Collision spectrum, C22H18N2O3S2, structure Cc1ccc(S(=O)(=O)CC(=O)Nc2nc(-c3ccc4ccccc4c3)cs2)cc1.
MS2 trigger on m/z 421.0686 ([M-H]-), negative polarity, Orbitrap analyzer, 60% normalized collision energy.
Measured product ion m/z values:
63.9618	999
78.9852	933
169.0319	593
183.0263	41
195.0111	116
